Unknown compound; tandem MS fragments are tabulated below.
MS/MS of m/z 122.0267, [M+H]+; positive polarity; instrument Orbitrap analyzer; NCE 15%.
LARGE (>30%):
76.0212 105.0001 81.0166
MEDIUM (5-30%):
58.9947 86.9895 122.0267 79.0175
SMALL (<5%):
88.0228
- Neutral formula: C3H7NO2S
- What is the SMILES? NC(CS)C(=O)O
- Common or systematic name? L-cysteine
- What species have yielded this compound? Homo sapiens, Escherichia coli and others
